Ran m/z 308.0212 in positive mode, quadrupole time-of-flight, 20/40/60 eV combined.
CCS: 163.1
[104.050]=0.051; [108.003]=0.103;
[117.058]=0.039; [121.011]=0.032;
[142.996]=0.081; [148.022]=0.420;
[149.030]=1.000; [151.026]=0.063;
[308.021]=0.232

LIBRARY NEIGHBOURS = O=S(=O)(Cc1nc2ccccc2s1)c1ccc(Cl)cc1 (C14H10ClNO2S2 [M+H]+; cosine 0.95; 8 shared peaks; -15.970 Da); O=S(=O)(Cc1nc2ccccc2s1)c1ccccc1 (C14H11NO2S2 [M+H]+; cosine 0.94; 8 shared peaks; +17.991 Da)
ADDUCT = [M+H]+
CANDIDATE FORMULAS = C14H10FNO2S2 (+0.7 ppm), C8H10ClN5O4S (-0.9 ppm), C11H3F2N5O4 (-4.5 ppm); 67 CHNOPSFCl formulas within 10 ppm
FORMULA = C14H10FNO2S2
SMILES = c12ccccc1nc(CS(=O)(=O)c1ccc(F)cc1)s2
